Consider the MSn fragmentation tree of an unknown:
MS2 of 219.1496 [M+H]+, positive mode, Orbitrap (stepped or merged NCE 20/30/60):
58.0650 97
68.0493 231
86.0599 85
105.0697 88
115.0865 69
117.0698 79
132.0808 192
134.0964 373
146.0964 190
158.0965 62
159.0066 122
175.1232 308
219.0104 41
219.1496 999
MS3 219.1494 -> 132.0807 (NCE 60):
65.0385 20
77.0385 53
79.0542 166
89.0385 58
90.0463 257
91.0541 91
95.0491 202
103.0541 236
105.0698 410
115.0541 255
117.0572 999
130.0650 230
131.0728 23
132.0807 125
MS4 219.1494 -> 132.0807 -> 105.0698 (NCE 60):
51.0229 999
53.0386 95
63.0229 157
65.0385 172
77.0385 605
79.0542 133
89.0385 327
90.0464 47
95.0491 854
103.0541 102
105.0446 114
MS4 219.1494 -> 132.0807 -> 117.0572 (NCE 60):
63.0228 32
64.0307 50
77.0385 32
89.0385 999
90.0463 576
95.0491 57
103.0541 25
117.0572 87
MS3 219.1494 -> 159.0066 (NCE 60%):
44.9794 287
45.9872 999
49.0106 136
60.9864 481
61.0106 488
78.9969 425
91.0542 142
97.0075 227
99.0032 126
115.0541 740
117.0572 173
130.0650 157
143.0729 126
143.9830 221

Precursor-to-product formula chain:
C13H19N2O+ -(C4H9NO)-> C9H10N+ -(CHN)-> C8H9+
C13H19N2O+ -(C4H9NO)-> C9H10N+ -(CH3)-> C8H7N+
Formula	C13H18N2O
Smiles	OC1CNCC1N1CCc2ccccc2C1
